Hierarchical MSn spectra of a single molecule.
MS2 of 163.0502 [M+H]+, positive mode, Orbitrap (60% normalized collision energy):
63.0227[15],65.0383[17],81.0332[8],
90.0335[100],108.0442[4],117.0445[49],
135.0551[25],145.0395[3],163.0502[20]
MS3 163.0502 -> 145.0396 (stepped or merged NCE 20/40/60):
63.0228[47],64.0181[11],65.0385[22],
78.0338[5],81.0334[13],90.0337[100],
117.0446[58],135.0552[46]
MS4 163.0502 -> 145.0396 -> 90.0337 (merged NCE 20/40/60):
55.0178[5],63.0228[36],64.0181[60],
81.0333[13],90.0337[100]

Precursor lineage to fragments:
C8H7N2O2+ -(H2O)-> C8H5N2O+ -(C2HNO)-> C6H4N+
Q: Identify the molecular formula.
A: C8H6N2O2
Q: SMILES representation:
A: O=C(O)c1cn2ccccc2n1
Q: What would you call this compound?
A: Imidazo[1,2-a]pyridine-2-carboxylic acid
